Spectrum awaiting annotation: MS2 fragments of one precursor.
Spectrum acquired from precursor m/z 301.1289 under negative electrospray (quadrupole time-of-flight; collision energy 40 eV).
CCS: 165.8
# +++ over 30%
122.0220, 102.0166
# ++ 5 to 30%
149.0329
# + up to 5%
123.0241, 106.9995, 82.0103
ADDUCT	[M-H]-
FORMULA	C13H17F3N4O
SMILES	c1(CNC(=O)C2CC(N)C3CC23)c(C(F)(F)F)cnn1C
